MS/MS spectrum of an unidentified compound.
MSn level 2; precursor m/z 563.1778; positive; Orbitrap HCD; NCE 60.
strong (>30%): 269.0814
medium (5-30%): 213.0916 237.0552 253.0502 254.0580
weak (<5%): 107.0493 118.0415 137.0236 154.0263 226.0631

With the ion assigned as [M+H]+, the free molecule has mass 563.1778 - 1.0073 = 562.1705.
For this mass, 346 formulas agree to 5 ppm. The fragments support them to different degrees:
C34H24F2N2O4 +0.2 ppm, 100%
C21H26N10O7S -0.3 ppm, 100%
C27H29F6O4P -0.4 ppm, 100%
C27H30O13 +3.3 ppm, 100%
Tie-break: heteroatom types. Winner C27H30O13 (+3.3 ppm, RDBE 13); runner-up C34H24F2N2O4 needs more element kinds.
My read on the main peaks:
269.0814 C16H13O4+, loss of C11H18O9
254.0580 C15H10O4+, loss of C12H21O9
253.0502 C15H9O4+, loss of C12H22O9
237.0552 C15H9O3+, loss of C12H22O10
226.0631 C14H10O3+, loss of C13H21O10
118.0415 C8H6O+, loss of C19H25O12
Fragmentation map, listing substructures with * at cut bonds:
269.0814 *Oc1ccc2c(=O)c(-c3ccc(OC)cc3)coc2c1
254.0580 *Oc1ccc(-c2coc3cc(O*)ccc3c2=O)cc1
253.0502 *Oc1ccc(-c2coc3cc(O*)ccc3c2=O)cc1
Compound: Glycyroside. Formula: C27H30O13. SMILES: COc1ccc(-c2coc3cc(OC4OC(CO)C(O)C(O)C4OC4OCC(O)(CO)C4O)ccc3c2=O)cc1.
Biosynthetic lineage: Shikimates and Phenylpropanoids > Isoflavonoids
Documented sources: Spatholobus suberectus, Glycyrrhiza uralensis
